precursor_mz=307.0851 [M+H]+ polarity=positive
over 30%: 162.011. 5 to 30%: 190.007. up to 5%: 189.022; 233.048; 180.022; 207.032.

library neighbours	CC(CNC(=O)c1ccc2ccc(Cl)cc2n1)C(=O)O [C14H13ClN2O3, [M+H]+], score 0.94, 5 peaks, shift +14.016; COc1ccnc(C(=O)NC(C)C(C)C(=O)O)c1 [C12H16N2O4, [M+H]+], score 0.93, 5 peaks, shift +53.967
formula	C15H15ClN2O3
precursor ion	C15H16ClN2O3+
fragments	233.048 C12H10ClN2O+; 190.007 C10H5ClNO+; 189.022 C10H6ClN2+; 162.011 C9H5ClN+
name	methyl (3S)-3-[(7-chloroquinolin-2-yl)formamido]butanoate
smiles	COC(=O)CC(C)NC(=O)c1ccc2ccc(Cl)cc2n1
instrument	Bruker timsTOF Pro 2
collision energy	40 eV
ccs	171.9
